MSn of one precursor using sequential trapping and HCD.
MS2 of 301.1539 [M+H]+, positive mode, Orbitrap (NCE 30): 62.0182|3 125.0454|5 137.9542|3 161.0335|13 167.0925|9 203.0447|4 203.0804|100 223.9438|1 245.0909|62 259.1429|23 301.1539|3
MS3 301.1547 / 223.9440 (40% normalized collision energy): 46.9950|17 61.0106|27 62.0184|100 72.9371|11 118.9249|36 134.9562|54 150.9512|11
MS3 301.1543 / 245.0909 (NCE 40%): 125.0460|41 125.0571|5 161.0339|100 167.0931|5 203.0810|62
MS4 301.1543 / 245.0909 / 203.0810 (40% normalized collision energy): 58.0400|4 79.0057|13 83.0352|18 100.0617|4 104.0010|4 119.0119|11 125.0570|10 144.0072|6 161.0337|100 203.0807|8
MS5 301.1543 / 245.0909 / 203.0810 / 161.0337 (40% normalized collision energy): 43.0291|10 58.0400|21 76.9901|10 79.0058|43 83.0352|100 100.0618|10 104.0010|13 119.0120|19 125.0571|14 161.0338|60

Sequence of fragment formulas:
C12H22ClN6O+, minus C4H8 gives C8H14ClN6O+, minus C2H2O gives C6H12ClN6+, minus C3H6 gives C3H6ClN6+
- Elemental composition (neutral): C12H21ClN6O
- SMILES: CCCCN(NC(C)=O)c1nc(Cl)nc(NC(C)C)n1
